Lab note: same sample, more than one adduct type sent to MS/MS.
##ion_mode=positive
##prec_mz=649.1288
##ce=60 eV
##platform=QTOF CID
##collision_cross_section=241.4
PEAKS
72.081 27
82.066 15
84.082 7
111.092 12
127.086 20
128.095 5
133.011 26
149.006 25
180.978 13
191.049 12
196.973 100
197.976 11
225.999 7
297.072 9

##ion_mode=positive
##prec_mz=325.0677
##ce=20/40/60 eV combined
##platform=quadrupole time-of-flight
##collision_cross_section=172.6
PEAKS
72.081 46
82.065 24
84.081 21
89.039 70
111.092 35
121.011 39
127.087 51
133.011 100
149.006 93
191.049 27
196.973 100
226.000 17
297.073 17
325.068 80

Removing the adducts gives 324.0608 from 649.1288 as [2M+H]+, 324.0604 from 325.0677 as [M+H]+.
{"formula": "C14H16N2O3S2", "fragments": "from the [M+H]+ precursor, 196.973 C8H5O2S2+, 133.011 C8H5S+, 127.087 C6H11N2O+, 111.092 C6H11N2+, 72.081 C4H10N+", "smiles": "CC1(C)CNC(=O)CN1S(=O)(=O)c1csc2ccccc12"}
